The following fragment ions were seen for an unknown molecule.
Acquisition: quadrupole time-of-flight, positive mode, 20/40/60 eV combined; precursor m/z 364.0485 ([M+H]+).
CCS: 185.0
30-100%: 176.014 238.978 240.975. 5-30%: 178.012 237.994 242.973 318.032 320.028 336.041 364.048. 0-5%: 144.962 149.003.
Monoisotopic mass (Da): 363.0402. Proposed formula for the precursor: C14H12Cl2N7O+. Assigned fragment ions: 238.978 C10H5Cl2N2O+; 237.994 C10H6Cl2N3+; 144.962 C6H3Cl2+. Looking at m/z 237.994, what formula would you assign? C10H6Cl2N3+. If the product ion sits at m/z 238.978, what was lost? C4H7N5. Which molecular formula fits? C14H11Cl2N7O. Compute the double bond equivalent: 12. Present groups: amide, benzene ring, pyrazole, aryl chloride. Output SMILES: O=C(NC1(c2nnn[nH]2)CC1)c1ccn(-c2ccc(Cl)cc2Cl)n1.
